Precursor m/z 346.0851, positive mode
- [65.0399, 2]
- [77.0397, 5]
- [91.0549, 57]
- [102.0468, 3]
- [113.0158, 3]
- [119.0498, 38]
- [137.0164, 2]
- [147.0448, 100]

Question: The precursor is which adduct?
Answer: [M+H]+
Question: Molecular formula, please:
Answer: C18H16ClNO4
Question: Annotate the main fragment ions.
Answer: 147.0448 C9H7O2+, 119.0498 C8H7O+, 91.0549 C7H7+
Question: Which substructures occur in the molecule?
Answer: carboxylic acid; amide; benzene ring; aryl chloride
Question: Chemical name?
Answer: 3-(3-chlorophenyl)-3-[(2,3-dihydro-1-benzofuran-5-yl)formamido]propanoic acid
Question: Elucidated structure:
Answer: O=C(O)CC(NC(=O)c1ccc2c(c1)CCO2)c1cccc(Cl)c1
Question: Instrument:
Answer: Bruker timsTOF Pro 2
Question: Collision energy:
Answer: 60 eV
Question: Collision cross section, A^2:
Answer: 182.7
